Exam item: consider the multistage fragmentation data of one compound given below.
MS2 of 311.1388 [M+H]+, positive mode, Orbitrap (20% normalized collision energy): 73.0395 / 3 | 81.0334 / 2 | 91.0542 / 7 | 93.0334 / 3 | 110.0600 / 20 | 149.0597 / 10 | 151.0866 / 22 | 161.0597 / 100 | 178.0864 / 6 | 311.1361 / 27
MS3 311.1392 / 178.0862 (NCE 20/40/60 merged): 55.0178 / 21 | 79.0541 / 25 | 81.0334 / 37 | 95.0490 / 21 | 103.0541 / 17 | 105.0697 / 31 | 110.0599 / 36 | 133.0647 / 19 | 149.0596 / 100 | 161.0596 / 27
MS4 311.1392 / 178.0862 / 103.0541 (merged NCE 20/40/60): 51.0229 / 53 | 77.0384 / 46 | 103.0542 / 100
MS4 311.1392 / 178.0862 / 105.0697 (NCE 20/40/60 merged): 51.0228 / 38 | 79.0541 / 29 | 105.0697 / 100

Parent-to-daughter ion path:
C18H19N2O3+, minus C8H7NO gives C10H12NO2+, minus C2H5NO2 gives C8H7+
C18H19N2O3+, minus C8H7NO gives C10H12NO2+, minus C2H3NO2 gives C8H9+
Formula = C18H18N2O3
Smiles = O=C(NCc1ccccc1)NCC(c1ccco1)c1ccco1
Name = 1-benzyl-3-[2,2-bis(furan-2-yl)ethyl]urea
